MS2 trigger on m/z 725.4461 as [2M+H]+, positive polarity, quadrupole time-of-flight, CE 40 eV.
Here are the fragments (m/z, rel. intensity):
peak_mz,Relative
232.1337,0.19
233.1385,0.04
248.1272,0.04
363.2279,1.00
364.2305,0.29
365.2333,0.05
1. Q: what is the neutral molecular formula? C20H30N2O4
2. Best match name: 2-[N-(butan-2-yl)-1-{4-[(2,6-dimethylmorpholin-4-yl)methyl]phenyl}formamido]acetic acid
3. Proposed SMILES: C1(C)CN(Cc2ccc(C(=O)N(CC(=O)O)C(C)CC)cc2)CC(C)O1
